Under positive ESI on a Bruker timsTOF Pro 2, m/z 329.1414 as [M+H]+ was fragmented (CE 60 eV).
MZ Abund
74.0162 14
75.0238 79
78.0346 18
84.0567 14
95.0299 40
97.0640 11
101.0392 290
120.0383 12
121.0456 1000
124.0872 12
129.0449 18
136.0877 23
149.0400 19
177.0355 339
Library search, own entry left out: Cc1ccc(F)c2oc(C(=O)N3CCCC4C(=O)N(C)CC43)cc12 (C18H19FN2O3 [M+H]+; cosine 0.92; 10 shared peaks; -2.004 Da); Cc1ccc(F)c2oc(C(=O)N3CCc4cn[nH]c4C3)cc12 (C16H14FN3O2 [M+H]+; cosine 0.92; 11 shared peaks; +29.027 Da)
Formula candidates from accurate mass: C18H21N2O2P (+0.2 ppm), C17H17FN4O2 (+1.7 ppm), C20H16N4O (+5.2 ppm), C9H22ClFN8S (-5.9 ppm); 51 CHNOPSFCl formulas within 10 ppm
Which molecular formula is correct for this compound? C17H17FN4O2
Elemental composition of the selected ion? C17H18FN4O2+
Annotated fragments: 177.0355 C10H6FO2+, 121.0456 C8H6F+
Structure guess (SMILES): Cc1nc(C2CCN(C(=O)c3cc4c(C)ccc(F)c4o3)C2)n[nH]1
